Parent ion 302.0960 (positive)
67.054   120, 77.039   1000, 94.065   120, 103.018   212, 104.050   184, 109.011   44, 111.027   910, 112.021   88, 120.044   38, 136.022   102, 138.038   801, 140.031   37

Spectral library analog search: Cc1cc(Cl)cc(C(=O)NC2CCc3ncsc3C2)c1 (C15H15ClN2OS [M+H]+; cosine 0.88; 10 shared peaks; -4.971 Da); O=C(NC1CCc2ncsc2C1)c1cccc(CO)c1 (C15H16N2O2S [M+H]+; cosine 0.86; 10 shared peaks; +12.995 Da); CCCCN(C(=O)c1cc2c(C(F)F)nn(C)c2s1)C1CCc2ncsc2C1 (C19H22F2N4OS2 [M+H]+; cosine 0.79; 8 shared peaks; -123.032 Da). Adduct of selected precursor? [M+H]+. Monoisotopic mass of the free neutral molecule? 301.0885. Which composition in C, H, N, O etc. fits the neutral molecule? C15H15N3O2S. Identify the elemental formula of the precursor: C15H16N3O2S+. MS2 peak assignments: 138.038 C7H8NS+; 136.022 C7H6NS+; 112.021 C5H6NS+; 111.027 C6H7S+; 104.050 C7H6N+; 103.018 C7H3O+; 94.065 C6H8N+; 77.039 C6H5+. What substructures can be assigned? amide, benzene ring, thiazole. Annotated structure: NC(=O)c1ccc(C(=O)NC2CCc3ncsc3C2)cc1. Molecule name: N1-[(6S)-4,5,6,7-tetrahydro-1,3-benzothiazol-6-yl]benzene-1,4-dicarboxamide. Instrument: Bruker timsTOF Pro 2. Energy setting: 60 eV. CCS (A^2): 177.6.
